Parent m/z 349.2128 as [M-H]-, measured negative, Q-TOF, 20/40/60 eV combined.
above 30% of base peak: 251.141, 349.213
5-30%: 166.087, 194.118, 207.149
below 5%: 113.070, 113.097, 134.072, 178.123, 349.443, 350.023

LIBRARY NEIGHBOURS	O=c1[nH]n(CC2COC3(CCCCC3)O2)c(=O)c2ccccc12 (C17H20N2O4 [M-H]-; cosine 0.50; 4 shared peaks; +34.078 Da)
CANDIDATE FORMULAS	C17H32F2N2OS (-0.8 ppm), C19H30N2O4 (-1.4 ppm), C18H35ClO4 (-6.6 ppm), C17H35FN2S2 (-7.1 ppm), C20H28F2N2O (+8.9 ppm); 24 CHNOPSFCl formulas within 10 ppm
FORMULA	C19H30N2O4
PRECURSOR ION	C19H29N2O4-
FRAGMENTS	251.141 C13H19N2O3-, 207.149 C12H19N2O-, 194.118 C11H16NO2-, 166.087 C9H12NO2-, 113.097 C7H13O-
SMILES	C12(CCN(C(=O)C3CCCN3C(=O)CC(C)(C)C)CC1)CC2C(=O)O
